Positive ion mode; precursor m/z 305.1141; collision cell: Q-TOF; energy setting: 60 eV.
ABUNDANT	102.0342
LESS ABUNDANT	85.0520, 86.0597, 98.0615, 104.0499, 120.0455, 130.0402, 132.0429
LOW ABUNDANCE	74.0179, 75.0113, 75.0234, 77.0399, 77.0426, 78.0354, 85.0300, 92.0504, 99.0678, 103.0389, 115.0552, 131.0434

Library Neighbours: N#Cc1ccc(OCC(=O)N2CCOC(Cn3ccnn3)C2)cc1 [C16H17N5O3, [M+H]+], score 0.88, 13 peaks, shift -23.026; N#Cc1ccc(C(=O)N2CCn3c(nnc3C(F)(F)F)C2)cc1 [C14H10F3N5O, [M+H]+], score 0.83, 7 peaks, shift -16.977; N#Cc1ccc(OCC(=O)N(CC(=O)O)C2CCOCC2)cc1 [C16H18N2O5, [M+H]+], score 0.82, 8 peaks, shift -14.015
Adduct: [M+H]+
Formula: C15H16N2O5
Fragments: 120.0455 C7H6NO+; 104.0499 C7H6N+; 102.0342 C7H4N+; 98.0615 C5H8NO+; 86.0597 C4H8NO+; 85.0520 C4H7NO+
Groups: carboxylic acid, amide, nitrile, benzene ring, morpholine
Smiles: N#Cc1ccc(OCC(=O)N2CCOCC2CC(=O)O)cc1
